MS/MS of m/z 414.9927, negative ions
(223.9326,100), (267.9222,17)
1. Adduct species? [M-H]-
2. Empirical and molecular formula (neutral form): C16H14Cl2N2O5S
3. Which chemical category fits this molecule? Benzoic acids and derivatives
4. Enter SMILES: NS(=O)(=O)c1cc(C(=O)OCCNC(=O)c2ccccc2)c(Cl)cc1Cl
5. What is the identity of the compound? 2-(benzoylamino)ethyl 5-(aminosulfonyl)-2,4-dichlorobenzoate
6. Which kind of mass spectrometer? Orbitrap ID-X
7. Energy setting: NCE 20
